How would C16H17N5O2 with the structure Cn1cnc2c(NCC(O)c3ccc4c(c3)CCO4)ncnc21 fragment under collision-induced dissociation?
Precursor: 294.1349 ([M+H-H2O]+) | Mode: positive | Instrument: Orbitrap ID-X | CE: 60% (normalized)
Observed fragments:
{"mz_array": [91.054, 108.055, 115.054, 117.070, 133.051, 145.064, 150.077, 161.083, 250.084, 265.108, 277.109, 294.135], "intensity_array": [32, 17, 75, 70, 28, 100, 79, 30, 15, 69, 15, 19]}
